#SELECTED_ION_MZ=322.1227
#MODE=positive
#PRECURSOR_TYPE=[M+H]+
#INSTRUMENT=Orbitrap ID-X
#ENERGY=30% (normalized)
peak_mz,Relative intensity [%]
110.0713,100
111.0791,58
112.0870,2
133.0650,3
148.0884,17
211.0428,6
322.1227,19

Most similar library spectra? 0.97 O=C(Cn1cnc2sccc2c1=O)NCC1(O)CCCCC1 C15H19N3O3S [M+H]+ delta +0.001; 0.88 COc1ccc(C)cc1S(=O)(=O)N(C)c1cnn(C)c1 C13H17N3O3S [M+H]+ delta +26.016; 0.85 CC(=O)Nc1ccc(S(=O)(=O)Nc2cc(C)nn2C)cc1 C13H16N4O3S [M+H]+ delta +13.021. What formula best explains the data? C15H19N3O3S. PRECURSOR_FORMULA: C15H20N3O3S+. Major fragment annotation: 211.0428 C10H11O3S+, 148.0884 C10H12O+, 133.0650 C9H9O+, 111.0791 C5H9N3+, 110.0713 C5H8N3+. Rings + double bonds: 8. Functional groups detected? sulfonamide, benzene ring, pyrazole. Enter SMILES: n1(C)ccc(N(C)S(=O)(=O)c2ccc3c(c2)CC(C)(C)O3)n1.
